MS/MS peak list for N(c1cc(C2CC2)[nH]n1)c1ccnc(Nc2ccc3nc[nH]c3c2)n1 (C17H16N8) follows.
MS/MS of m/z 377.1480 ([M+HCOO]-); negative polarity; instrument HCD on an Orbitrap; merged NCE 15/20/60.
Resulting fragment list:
data <- data.frame(mzs = c(67.030, 146.072, 147.067, 156.044, 157.052, 263.105, 331.141),
  intensities = c(4, 3, 4, 5, 60, 8, 100),
  ann = c("C3H3N2-", NA, NA, NA, "C8H5N4-", NA, "C17H15N8-"))
